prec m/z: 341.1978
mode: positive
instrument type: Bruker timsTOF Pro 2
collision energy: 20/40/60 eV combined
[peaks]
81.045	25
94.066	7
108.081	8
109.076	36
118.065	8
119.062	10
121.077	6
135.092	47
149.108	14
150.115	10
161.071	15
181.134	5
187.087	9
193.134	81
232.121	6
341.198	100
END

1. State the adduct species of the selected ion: [M+H]+
2. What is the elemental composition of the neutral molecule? C19H24N4O2
3. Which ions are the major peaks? 193.134 C11H17N2O+; 161.071 C9H9N2O+; 135.092 C8H11N2+; 109.076 C6H9N2+; 81.045 C4H5N2+
4. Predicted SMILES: Cc1nc2ccc(NCC3CCCOC3c3ccnn3CC)cc2o1
